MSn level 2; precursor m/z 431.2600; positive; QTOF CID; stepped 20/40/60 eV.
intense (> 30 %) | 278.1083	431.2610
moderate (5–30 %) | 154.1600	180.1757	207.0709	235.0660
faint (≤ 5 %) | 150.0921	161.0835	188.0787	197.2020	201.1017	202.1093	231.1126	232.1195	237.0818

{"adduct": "[M+H]+", "precursor_ion": "C22H35N6OS+", "formula": "C22H34N6OS", "rdbe": "9", "smiles": "C1CN(CCNC(=O)Cc2c(C)nc3nc(SC)nn3c2C)CCC12CCCCC2"}
